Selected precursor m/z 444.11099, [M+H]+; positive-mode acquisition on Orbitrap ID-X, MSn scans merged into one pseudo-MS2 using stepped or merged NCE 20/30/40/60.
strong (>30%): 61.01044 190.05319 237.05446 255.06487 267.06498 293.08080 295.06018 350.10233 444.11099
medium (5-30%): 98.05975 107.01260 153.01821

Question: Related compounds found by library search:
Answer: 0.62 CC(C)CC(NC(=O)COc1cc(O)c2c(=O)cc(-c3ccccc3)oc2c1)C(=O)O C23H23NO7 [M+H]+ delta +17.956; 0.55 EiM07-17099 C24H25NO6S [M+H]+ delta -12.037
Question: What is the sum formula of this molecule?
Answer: C22H21NO7S
Question: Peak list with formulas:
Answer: 350.10233 C20H16NO5+, 255.06487 C15H11O4+, 237.05446 C15H9O3+
Question: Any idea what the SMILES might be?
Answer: CSCCC(NC(=O)COc1cc(O)c2c(=O)cc(-c3ccccc3)oc2c1)C(=O)O
